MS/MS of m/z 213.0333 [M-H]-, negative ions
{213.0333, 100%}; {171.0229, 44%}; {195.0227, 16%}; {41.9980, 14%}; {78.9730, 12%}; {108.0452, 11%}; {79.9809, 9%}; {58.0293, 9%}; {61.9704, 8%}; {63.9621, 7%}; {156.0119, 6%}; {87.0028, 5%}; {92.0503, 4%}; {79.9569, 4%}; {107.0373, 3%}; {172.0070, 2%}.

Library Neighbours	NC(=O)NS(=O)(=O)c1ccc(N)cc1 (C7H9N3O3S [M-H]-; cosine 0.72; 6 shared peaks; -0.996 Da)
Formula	C8H10N2O3S
Diagnostic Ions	41.9980 = cyanate
Class	Benzene and substituted derivatives / Benzenesulfonamides
Groups	amide; aniline nitrogen; sulfonamide; benzene ring
Smiles	CC(=O)NS(=O)(=O)c1ccc(N)cc1
Name	sulfacetamide
Instrument	Orbitrap ID-X, MSn scans merged into one pseudo-MS2
Collision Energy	NCE 20/30/40/45/60 merged
